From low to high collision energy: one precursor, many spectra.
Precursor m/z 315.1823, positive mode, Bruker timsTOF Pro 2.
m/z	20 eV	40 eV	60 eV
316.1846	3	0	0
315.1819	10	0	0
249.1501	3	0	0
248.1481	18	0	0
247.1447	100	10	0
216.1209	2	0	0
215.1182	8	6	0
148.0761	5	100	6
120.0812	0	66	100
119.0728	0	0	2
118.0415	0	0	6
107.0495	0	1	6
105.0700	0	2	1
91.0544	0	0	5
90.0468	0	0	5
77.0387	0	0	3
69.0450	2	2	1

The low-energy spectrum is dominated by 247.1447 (C14H19N2O2+), the high-energy spectrum by 120.0812 (C8H10N+).
- Name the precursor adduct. [M+H]+
- Assign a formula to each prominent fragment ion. 247.1447 C14H19N2O2+; 148.0761 C9H10NO+; 120.0812 C8H10N+
- Empirical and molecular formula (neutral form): C17H22N4O2
- Assigned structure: CNC(=O)c1ccc(CN2CC(OC)CC2c2ncc[nH]2)cc1
